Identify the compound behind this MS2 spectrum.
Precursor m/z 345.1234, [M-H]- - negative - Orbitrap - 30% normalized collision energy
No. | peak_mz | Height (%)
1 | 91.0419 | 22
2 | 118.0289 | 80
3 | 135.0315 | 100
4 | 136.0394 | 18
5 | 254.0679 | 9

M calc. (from [M-H]-): 345.1234 + 1.0073 = 346.1307 Da
Accurate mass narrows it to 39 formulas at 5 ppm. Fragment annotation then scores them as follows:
C15H19N6O2P -0.1 ppm, 96%
C11H16F2N8O3 -1.9 ppm, 100%
C21H18N2O3 -3.1 ppm, 100%
C12H20FN6O3P -3.4 ppm, 100%
C13H20ClFN6O2 -3.9 ppm, 100%
Coverage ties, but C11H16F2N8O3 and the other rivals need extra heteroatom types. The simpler C21H18N2O3 is right (-3.1 ppm; RDBE 14).
The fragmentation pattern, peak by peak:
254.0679 C14H10N2O3-, loss of C7H7
136.0394 C7H6NO2-, loss of C14H11NO
135.0315 C7H5NO2-, loss of C14H12NO
118.0289 C7H4NO-, loss of C14H13NO2
91.0419 C6H5N-, loss of C15H12NO3
Pieces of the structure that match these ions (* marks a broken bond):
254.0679 *Oc1ccccc1C=NNc1ccccc1C(=O)O
136.0394 *Nc1ccccc1C(=O)O
135.0315 *Nc1ccccc1C(=O)O
91.0419 *Nc1ccccc1*
Everything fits c1cccc(C=NNc2ccccc2C(=O)O)c1OCc1ccccc1, a C21H18N2O3 molecule.
